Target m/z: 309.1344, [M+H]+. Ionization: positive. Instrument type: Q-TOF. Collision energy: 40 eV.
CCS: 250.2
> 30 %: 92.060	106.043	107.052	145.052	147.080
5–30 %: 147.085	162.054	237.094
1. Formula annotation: C17H16N4O2
2. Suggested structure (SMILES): C(Cc1nc(-c2cnccn2)no1)(c1ccc(O)cc1)C1CC1
